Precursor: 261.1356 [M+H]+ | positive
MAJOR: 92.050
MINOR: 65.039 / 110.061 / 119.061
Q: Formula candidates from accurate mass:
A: C8H19F3N4S (+0.3 ppm), C13H16N4O2 (+3.8 ppm), C7H18F2N4O4 (-5.0 ppm), C10H20N4O2S (-9.1 ppm); 12 CHNOPSFCl formulas within 10 ppm
Q: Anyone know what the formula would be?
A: C13H16N4O2
Q: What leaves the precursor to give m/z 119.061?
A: C6H10N2O2
Q: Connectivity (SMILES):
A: Cc1cccc(C(=O)NC(C)(C)c2noc(C)n2)n1
Q: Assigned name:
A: 6-methyl-N-[2-(5-methyl-1,2,4-oxadiazol-3-yl)propan-2-yl]pyridine-2-carboxamide
Q: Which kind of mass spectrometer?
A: Bruker timsTOF Pro 2
Q: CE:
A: 60 eV
Q: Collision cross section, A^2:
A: 162.8
